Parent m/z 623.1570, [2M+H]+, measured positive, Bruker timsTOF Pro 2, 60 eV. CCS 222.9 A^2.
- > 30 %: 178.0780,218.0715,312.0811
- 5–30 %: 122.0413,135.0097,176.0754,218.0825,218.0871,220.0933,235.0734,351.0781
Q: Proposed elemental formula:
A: C13H14FN3O3S
Q: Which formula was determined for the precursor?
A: C26H29F2N6O6S2+
Q: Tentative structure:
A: CCS(=O)(=O)CC(=O)Nc1ccc(-n2cccn2)c(F)c1
